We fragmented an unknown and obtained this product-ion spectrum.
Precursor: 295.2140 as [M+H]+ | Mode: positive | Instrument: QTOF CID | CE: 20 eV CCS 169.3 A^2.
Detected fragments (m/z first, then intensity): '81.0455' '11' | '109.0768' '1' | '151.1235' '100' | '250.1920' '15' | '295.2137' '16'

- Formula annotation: C15H26N4O2
- functional_groups: amide, tertiary amine, morpholine, pyrazole
- Putative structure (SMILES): CCC(CC)n1ccc(CN2CCOC(C)C2C(N)=O)n1
- Which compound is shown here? (2R,3S)-2-methyl-4-{[1-(pentan-3-yl)-1H-pyrazol-3-yl]methyl}morpholine-3-carboxamide
